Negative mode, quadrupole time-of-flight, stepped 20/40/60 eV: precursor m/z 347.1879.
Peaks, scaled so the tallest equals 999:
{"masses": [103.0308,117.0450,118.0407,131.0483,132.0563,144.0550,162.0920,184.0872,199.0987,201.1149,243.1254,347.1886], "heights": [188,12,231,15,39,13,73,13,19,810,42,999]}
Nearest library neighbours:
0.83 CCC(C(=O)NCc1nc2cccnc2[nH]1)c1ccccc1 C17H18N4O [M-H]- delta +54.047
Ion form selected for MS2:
[M-H]-
So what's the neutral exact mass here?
348.1950
Formulas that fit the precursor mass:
C21H24N4O (+0.5 ppm), C19H29N2O2P (-4.3 ppm), C13H28F4N4S (-5.5 ppm); 35 CHNOPSFCl formulas within 10 ppm
Which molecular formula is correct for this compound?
C21H24N4O
Formula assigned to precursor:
C21H23N4O-
Substructure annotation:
amide; nitrile; benzene ring; pyridine; pyrrolidine
Top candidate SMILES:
c1cccc(CCCC(=O)N2CCCC2CNc2ccc(C#N)nc2)c1
Compound:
5-({[(2R)-1-(4-phenylbutanoyl)pyrrolidin-2-yl]methyl}amino)pyridine-2-carbonitrile
